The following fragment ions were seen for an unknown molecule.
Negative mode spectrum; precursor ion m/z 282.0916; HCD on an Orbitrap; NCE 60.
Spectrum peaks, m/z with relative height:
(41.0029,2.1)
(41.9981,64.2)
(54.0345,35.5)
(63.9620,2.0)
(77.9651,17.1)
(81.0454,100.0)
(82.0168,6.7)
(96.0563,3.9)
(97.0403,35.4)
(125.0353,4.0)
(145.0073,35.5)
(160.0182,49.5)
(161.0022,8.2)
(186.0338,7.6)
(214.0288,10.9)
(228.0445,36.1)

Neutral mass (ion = [M-H]-): 282.0916 + 1.0073 = 283.0989 Da.
The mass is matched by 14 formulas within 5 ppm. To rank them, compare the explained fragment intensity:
C12H17N3O3S -0.7 ppm, 100%
C9H18FN3O4S -4.7 ppm, 89%
C10H11F2N7O -1.5 ppm, 84%
C9H15F2N3O5 +3.2 ppm, 74%
C12H17N3O3S accounts for the largest share of fragment intensity and is selected (-0.7 ppm, RDBE 6).
With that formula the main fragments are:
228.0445 C8H10N3O3S-, loss of C4H6
160.0182 C4H6N3O2S-, loss of C8H10O
145.0073 C4H5N2O2S-, loss of C8H11NO
81.0454 C4H5N2-, loss of C8H11NO3S
77.9651 NO2S-, loss of C12H16N2O
54.0345 C3H4N-, loss of C9H12N2O3S
41.9981 CNO-, loss of C11H16N2O2S; cyanate
Cleaved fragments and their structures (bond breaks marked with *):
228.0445 *C(C)C(*)C(=O)NS(=O)(=O)c1ccnn1C
160.0182 *NS(=O)(=O)c1ccnn1C
145.0073 *S(=O)(=O)c1ccnn1C
81.0454 *c1ccnn1C
Annotation: CC1CC=CCC1C(=O)NS(=O)(=O)c1ccnn1C, C12H17N3O3S
